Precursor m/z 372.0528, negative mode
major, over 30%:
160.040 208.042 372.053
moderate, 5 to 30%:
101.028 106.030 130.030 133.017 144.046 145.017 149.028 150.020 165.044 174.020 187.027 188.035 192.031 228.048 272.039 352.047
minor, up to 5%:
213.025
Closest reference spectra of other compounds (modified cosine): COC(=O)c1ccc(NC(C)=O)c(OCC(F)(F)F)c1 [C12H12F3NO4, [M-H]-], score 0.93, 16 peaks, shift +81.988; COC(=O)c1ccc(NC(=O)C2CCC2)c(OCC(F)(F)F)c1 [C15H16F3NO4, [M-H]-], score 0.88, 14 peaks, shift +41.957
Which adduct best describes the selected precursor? [M-H]-
What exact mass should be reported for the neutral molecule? 373.0596
Formulas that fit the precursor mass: C16H14F3NO4S (+1.4 ppm), C14H16F5NOS2 (+2.0 ppm), C21H11NO6 (+3.9 ppm); 145 CHNOPSFCl formulas within 10 ppm
Which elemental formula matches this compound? C16H14F3NO4S
What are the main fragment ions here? 352.047 C16H12F2NO4S-; 228.048 C10H8F2NO3-; 208.042 C10H7FNO3-; 174.020 C9H4NO3-; 165.044 C8H7NO3-; 160.040 C9H6NO2-; 130.030 C8H4NO-; 101.028 C7H3N-
Annotated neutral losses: FH (hydrogen fluoride) to 352.047
SMILES: COC(=O)c1ccc(NC(=O)Cc2ccsc2)c(OCC(F)(F)F)c1
Known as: methyl 4-[2-(thiophen-3-yl)acetamido]-3-(2,2,2-trifluoroethoxy)benzoate
MS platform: Bruker timsTOF Pro 2
Collision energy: stepped 20/40/60 eV
CCS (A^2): 183.3
